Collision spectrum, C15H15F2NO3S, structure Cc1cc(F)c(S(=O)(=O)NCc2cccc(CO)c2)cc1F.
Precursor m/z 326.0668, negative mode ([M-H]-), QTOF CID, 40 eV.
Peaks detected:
  127.0363 = 100
  108.0378 = 55
  109.0465 = 52
  173.0074 = 46
  107.0304 = 45
  142.0474 = 34
  172.0001 = 33
  124.0334 = 19
  64.9701 = 17
  182.0281 = 11
  143.0314 = 7
  63.9627 = 7
